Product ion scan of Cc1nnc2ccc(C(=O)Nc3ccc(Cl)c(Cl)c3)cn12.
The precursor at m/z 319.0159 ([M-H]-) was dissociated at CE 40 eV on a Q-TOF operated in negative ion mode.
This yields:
# large
91.031 132.057 [C7H6N3-]
# medium
103.031 [C6H3N2-] 149.975 [C7HClNO-] 185.952 [C7H2Cl2NO-]
# small
131.025 [C7H3N2O-] 133.053 [C6H5N4-] 319.014 [C14H9Cl2N4O-]
